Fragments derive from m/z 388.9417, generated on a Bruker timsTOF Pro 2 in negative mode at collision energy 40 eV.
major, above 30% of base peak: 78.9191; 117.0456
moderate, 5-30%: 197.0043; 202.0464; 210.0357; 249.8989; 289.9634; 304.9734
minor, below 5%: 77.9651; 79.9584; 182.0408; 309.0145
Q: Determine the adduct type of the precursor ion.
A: [M-H]-
Q: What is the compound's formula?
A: C13H9BrF2N2O3S
Q: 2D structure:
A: NC(=O)c1ccccc1NS(=O)(=O)c1c(F)cc(F)cc1Br
